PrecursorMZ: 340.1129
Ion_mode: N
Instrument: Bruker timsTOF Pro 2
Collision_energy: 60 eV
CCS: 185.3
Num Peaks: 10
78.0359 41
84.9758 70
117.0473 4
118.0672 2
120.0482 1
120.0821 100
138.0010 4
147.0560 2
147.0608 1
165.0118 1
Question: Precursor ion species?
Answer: [M-H]-
Question: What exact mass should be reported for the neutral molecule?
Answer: 341.1198
Question: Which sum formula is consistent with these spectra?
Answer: C18H19N3O2S
Question: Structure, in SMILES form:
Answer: Cc1ccc(NC(=O)C2CSCN2C(=O)c2cccnc2)cc1C
Question: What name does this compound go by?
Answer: N-(3,4-dimethylphenyl)-3-(pyridine-3-carbonyl)-1,3-thiazolidine-4-carboxamide
